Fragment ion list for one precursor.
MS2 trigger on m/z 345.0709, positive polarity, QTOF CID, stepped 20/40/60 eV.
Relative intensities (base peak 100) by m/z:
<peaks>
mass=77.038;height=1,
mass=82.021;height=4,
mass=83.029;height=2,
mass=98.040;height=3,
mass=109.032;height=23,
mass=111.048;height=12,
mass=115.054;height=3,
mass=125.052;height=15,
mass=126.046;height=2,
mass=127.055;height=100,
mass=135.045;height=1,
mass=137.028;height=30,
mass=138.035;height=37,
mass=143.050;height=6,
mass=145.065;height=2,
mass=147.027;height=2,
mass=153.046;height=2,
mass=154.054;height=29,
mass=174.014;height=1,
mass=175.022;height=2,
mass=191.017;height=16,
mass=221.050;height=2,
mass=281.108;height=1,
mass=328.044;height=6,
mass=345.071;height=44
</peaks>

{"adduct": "[M+H]+", "neutral_losses": "H3N (ammonia) to 328.044", "formula": "C17H13FN2O3S", "smiles": "NC(=O)c1ccc(NS(=O)(=O)c2cccc3ccccc23)c(F)c1"}
